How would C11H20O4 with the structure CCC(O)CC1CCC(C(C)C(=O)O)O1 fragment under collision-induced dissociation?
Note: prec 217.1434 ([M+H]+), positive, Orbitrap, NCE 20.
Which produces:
dominant [> 30 %]: 107.0852 [C8H11+] 125.0958 [C8H13O+] 181.1225 [C11H17O2+]
intermediate [5–30 %]: 43.0177 [C2H3O+] 55.0540 [C4H7+] 71.0488 [C4H7O+] 81.0695 [C6H9+] 83.0488 [C5H7O+] 97.1009 [C7H13+] 125.0594 [C7H9O2+] 135.1167 [C10H15+] 143.0702 [C7H11O3+]
